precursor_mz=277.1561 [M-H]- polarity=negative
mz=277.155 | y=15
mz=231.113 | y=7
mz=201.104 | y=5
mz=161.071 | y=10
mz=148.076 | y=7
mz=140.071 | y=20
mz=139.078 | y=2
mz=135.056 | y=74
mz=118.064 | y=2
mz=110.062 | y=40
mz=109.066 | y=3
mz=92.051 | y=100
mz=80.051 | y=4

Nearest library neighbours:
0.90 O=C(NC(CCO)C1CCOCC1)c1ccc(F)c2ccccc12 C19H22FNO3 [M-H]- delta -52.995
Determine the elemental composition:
C15H22N2O3
Formula, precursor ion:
C15H21N2O3-
What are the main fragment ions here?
161.071 C9H9N2O-, 140.071 C7H10NO2-, 135.056 C7H7N2O-, 110.062 C6H8NO-, 92.051 C6H6N-
Structure, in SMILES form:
c1cnc(C)cc1C(=O)NC(CCO)C1CCOCC1
MS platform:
Bruker timsTOF Pro 2
Which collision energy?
40 eV
CCS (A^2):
170.8
